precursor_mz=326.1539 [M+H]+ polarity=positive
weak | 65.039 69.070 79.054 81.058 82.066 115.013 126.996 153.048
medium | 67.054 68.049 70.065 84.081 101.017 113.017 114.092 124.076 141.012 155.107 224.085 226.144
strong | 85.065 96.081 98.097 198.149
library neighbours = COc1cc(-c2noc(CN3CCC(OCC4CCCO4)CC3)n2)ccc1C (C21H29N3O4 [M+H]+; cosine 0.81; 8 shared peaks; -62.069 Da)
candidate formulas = C12H24FN3O4S (-1.6 ppm), C15H23N3O3S (+1.9 ppm), C12H21F6NO2 (-3.2 ppm), C15H23F4NS (-6.5 ppm), C15H20FN3O4 (+8.7 ppm); 37 CHNOPSFCl formulas within 10 ppm
formula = C15H23N3O3S
fragments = 198.149 C11H20NO2+; 96.081 C6H10N+; 85.065 C5H9O+
smiles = O=C(CN1CCC(OCC2CCCO2)CC1)Nc1nccs1
instrument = Bruker timsTOF Pro 2
collision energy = 40 eV
ccs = 180.9
